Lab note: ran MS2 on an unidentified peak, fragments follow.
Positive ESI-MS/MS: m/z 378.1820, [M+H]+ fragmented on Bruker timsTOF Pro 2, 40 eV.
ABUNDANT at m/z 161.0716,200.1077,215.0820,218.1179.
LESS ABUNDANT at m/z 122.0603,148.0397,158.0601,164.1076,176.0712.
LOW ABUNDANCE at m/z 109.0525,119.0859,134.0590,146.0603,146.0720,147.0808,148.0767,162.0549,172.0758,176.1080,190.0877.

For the [M+H]+ case the neutral comes to 378.1820 - 1.0073 = 377.1747 Da.
Mass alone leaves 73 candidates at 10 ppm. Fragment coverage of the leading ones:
C15H23N9OS +0.3 ppm, 100%
C19H24FN3O4 -1.0 ppm, 100%
C22H23N3O3 +2.1 ppm, 100%
C17H24ClN7O +4.3 ppm, 100%
Equal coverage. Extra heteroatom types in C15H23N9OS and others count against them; C22H23N3O3 stands (+2.1 ppm, RDBE 13).
What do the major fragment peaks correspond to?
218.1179 C13H16NO2+, loss of C9H8N2O
215.0820 C12H11N2O2+, loss of C10H13NO
200.1077 C13H14NO+, loss of C9H10N2O2
176.0712 C10H10NO2+, loss of C12H14N2O
164.1076 C10H14NO+, loss of C12H10N2O2
161.0716 C9H9N2O+, loss of C13H15NO2
148.0397 C8H6NO2+, loss of C14H18N2O
Assign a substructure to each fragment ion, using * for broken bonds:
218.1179 *CCC(=O)Nc1cccc2c1OC(C)(C)C2
215.0820 *C(=O)CCn1cnc2c(C)cccc2c1=O
164.1076 *Nc1cccc2c1OC(C)(C)C2
161.0716 *n1cnc2c(C)cccc2c1=O
Hence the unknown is Cc1cccc2c(=O)n(CCC(=O)Nc3cccc4c3OC(C)(C)C4)cnc12, corresponding to C22H23N3O3.
